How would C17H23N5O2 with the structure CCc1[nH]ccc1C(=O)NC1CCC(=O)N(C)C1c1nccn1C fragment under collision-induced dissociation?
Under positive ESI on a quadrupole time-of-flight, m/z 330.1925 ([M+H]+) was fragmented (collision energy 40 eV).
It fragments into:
<mz>83.0611 94.0659 107.0374 122.0606 150.1030 164.1185 178.0981 192.1136</mz>
<intensity>5 8 3 100 8 3 14 13</intensity>
<ann>"C4H7N2+" "C6H8N+" "" "C7H8NO+" "C8H12N3+" "C9H14N3+" "C9H12N3O+" "C10H14N3O+"</ann>
CCS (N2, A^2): 182.6
